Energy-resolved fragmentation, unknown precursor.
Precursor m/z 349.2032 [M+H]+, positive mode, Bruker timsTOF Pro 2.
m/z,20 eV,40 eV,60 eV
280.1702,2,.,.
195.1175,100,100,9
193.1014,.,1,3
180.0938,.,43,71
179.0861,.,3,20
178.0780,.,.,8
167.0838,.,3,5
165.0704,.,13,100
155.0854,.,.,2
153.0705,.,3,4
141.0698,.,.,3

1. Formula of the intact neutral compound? C21H24N4O
2. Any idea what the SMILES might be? Cc1ccc(C(NC(=O)CCCn2cncn2)c2ccccc2)cc1C
